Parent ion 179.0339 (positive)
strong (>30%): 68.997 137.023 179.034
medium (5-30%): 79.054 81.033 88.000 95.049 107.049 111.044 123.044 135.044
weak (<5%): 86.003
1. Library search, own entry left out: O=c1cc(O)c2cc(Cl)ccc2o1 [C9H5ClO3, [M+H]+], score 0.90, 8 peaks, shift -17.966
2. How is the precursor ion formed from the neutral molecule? [M+H]+
3. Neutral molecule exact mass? 178.0266
4. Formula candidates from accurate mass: C9H6O4 (+0.1 ppm), C7H8F2OS (+1.3 ppm), C4H7ClN4O2 (+4.9 ppm)
5. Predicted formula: C9H6O4
6. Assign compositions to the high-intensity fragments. 135.044 C8H7O2+
7. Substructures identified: phenol; benzene ring
8. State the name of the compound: 4,7-Dihydroxycoumarin
9. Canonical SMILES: Oc1cc(=O)oc2cc(O)ccc12
10. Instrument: Orbitrap ID-X
11. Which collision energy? NCE 45%
